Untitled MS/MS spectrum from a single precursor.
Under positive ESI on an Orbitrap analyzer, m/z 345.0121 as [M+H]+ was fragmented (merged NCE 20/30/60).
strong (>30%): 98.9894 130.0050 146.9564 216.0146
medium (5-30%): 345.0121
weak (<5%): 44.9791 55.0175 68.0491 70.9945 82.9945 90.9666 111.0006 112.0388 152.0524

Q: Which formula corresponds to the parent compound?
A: C13H13ClN2O3S2
Q: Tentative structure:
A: O=S(=O)(c1cccs1)N1CCC(Oc2ccncc2Cl)C1
